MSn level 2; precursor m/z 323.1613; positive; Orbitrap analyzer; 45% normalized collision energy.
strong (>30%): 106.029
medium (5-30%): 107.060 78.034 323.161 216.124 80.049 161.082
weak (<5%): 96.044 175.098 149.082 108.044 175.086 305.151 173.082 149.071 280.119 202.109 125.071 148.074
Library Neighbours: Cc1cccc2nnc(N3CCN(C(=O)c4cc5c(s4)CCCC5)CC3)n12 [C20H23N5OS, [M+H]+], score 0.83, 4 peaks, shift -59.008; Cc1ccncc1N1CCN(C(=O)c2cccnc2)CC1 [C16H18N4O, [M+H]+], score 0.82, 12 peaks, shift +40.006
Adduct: [M+H]+
Neutral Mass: 322.1542
Formula: C17H18N6O
Fragments: 107.060 C6H7N2+, 106.029 C6H4NO+, 78.034 C5H4N+
Smiles: n1nc(N2CCN(C(=O)c3cccnc3)CC2)n2c(C)cccc12
Name: 1-{5-METHYL-[1,2,4]TRIAZOLO[4,3-A]PYRIDIN-3-YL}-4-(PYRIDINE-3-CARBONYL)PIPERAZINE
